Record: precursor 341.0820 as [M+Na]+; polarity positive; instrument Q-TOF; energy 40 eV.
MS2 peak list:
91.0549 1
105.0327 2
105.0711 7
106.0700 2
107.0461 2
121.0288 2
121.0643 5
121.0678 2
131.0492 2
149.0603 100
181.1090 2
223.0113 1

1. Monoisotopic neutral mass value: 318.0926
2. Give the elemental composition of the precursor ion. C17H18NaO4S+
3. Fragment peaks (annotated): 149.0603 C9H9O2+; 121.0643 C8H9O+; 105.0711 C8H9+
4. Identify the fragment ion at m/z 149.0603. C9H9O2+
5. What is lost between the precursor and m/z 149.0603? C8H9NaO2S
6. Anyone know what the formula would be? C17H18O4S
7. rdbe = 9
8. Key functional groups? benzene ring
9. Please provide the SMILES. Cc1ccccc1CS(=O)(=O)Cc1cccc2c1OCCO2
